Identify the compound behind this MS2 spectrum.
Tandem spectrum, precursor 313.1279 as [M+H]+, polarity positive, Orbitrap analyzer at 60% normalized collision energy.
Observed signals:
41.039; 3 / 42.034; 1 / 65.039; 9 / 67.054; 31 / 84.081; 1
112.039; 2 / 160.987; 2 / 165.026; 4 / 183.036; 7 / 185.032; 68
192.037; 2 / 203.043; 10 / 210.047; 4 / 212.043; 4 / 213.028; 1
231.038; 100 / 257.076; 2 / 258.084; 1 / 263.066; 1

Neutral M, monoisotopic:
312.1198
Formula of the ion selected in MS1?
C14H16F3N4O+
Which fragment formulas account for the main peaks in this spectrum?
212.043 C9H5F3N3+, 67.054 C5H7+, 65.039 C5H5+, 41.039 C3H5+
Fragment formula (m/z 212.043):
C9H5F3N3+
For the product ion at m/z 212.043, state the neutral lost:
C5H11NO
Which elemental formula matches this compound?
C14H15F3N4O
Sum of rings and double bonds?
8
Contained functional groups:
amide; primary amine; pyridine; imidazole; trifluoromethyl
Propose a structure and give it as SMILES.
NC(CNC(=O)c1cccn2cc(C(F)(F)F)nc12)C1CC1
